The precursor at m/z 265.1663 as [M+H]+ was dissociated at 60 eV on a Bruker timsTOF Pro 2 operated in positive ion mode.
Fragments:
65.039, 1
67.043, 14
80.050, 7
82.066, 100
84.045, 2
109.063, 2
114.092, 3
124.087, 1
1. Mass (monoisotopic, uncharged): 264.1586
2. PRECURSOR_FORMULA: C13H21N4O2+
3. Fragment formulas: 82.066 C5H8N+; 80.050 C5H6N+; 67.043 C4H5N+
4. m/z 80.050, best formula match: C5H6N+
5. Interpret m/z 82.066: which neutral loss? C8H13N3O2
6. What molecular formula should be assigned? C13H20N4O2
7. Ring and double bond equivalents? 6
8. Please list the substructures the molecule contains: amide; methoxy; tertiary amine; pyrrolidine; pyrimidine
9. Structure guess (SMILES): CCc1ncc(NC(=O)C2CC(OC)CN2C)cn1
